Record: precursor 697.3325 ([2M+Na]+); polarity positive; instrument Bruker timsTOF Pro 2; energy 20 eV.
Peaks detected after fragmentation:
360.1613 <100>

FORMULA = C18H27NO3S
PRECURSOR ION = C36H54N2NaO6S2+
